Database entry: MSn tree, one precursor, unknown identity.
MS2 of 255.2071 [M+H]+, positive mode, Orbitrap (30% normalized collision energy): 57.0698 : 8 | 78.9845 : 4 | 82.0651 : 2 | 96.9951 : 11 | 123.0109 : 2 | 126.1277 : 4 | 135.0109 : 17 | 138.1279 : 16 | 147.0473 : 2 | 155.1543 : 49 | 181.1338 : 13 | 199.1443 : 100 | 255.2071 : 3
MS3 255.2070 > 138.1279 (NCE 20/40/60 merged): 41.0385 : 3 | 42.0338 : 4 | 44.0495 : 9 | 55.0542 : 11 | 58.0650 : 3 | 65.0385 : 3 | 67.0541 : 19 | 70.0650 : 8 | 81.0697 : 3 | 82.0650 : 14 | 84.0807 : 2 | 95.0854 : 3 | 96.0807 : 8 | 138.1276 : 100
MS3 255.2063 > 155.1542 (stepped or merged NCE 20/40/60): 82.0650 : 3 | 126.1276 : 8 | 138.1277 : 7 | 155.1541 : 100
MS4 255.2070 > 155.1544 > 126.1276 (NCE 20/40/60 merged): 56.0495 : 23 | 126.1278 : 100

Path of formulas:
C14H27N2O2+ -(C5H11NO2)-> C9H16N+
C14H27N2O2+ -(C5H8O2)-> C9H19N2+ -(CH3N)-> C8H16N+
Q: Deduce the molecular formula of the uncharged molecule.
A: C14H26N2O2
Q: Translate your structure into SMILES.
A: CC(C)(C)OC(=O)N1CC(CC2CCNCC2)C1
